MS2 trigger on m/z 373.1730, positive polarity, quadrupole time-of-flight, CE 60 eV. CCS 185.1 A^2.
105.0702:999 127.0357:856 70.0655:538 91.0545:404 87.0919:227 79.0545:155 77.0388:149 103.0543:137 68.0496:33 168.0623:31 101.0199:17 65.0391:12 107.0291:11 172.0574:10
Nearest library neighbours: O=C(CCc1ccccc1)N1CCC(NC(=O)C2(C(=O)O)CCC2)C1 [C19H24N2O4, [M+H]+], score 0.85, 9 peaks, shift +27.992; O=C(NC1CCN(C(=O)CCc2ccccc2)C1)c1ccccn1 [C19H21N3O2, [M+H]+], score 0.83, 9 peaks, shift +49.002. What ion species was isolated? [M+H]+. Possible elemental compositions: C16H28N4O2S2 (+1.0 ppm), C21H22F2N2O2 (+2.1 ppm), C11H29ClN8S2 (+3.3 ppm), C23H29ClS (-5.7 ppm), C14H19F3N8O (+6.3 ppm); 81 CHNOPSFCl formulas within 10 ppm. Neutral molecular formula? C21H22F2N2O2. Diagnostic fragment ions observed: 91.0545 = benzyl/tropylium, 77.0388 = phenyl, 70.0655 = pyrrolinium (proline/pyrrolidine immonium). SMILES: O=C(Cc1cccc(F)c1F)NC1CCN(C(=O)CCc2ccccc2)C1.
